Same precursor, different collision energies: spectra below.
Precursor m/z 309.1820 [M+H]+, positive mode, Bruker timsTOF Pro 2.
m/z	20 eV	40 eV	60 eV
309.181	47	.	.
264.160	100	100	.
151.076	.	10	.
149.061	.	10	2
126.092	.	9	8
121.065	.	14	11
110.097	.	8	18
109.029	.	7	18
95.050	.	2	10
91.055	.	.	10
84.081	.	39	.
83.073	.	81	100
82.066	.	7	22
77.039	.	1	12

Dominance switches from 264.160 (C15H22NO3+) to 83.073 (C5H9N+) across the collision energy range.
Q: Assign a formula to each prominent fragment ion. 264.160 C15H22NO3+; 151.076 C9H11O2+; 149.061 C9H9O2+; 121.065 C8H9O+; 110.097 C7H12N+; 109.029 C6H5O2+; 84.081 C5H10N+; 83.073 C5H9N+. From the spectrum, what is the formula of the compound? C16H24N2O4. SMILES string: CCOc1ccc(OCC(O)CN2CCCC2C(N)=O)cc1.
